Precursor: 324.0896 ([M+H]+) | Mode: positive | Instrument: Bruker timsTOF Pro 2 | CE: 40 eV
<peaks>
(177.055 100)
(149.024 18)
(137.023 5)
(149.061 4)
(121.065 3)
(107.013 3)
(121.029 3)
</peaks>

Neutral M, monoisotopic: 323.0827
Best-fit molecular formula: C15H17NO5S
Precursor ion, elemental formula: C15H18NO5S+
Which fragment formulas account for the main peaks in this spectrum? 177.055 C10H9O3+; 149.024 C8H5O3+; 137.023 C7H5O3+
m/z 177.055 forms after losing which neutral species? C5H9NO2S
Q: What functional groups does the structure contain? carboxylic acid, amide, thioether, benzene ring
Can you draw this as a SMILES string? O=C(NC1(C(=O)O)CCSC1)c1ccc2c(c1)OCCCO2
